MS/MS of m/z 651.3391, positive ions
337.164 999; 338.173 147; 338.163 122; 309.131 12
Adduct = [2M+Na]+
Formula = C17H22N4O2
Fragments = 337.164 C17H22N4NaO2+
Instrument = Bruker timsTOF Pro 2
Collision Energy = 40 eV
Ccs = 252.1
